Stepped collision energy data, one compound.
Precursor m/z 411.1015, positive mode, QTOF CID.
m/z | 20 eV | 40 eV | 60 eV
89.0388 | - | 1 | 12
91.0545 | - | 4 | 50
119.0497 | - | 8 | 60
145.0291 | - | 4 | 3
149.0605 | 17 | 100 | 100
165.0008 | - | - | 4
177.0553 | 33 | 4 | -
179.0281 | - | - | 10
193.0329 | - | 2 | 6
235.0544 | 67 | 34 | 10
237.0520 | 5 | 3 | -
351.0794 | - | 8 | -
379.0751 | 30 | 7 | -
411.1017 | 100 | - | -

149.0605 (C9H9O2+) becomes the base peak at high energy, while 411.1017 (C21H19N2O5S+) holds that role at low energy.
Question: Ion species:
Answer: [M+H]+
Question: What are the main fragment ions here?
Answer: 379.0751 C20H15N2O4S+; 179.0281 C8H7N2OS+; 177.0553 C10H9O3+; 149.0605 C9H9O2+; 119.0497 C8H7O+; 91.0545 C7H7+; 89.0388 C7H5+
Question: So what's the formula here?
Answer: C21H18N2O5S
Question: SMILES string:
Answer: C1COc2ccc(-c3csc(NC(=O)c4ccccc4CC(=O)OC)n3)cc2O1
Question: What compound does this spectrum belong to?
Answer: methyl 2-(2-{[4-(2,3-dihydro-1,4-benzodioxin-6-yl)-1,3-thiazol-2-yl]carbamoyl}phenyl)acetate
